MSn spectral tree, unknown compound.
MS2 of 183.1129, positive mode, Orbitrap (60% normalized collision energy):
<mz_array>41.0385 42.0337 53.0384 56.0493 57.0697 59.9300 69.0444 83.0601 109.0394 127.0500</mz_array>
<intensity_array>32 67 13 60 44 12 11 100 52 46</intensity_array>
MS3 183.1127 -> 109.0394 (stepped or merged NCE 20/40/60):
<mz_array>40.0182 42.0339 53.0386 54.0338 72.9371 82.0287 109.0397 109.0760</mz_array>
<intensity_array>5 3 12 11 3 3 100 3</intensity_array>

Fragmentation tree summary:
C9H15N2O2+ -(C4H10O)-> C5H5N2O+
Which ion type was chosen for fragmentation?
[M+H]+
Suggest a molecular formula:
C9H14N2O2
Output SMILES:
CCC(C)n1ncc(C(=O)O)c1C
